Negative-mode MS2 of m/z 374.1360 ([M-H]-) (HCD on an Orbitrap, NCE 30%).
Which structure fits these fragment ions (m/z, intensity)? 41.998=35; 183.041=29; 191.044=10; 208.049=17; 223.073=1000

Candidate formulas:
C18H21N3O6 (+0.6 ppm), C19H25N3OS2 (-1.7 ppm), C11H27ClFN7S2 (-2.4 ppm), C19H19F6N (+3.0 ppm); 46 CHNOPSFCl formulas within 5 ppm
Q: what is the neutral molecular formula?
C18H21N3O6
Top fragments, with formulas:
223.073 C10H11N2O4-; 41.998 CNO-
Present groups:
ester, methoxy, carbamate, benzene ring, pyrimidine
Translate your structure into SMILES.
COC(=O)c1nc(C(C)(C)NC(=O)OCc2ccccc2)n(C)c(=O)c1O
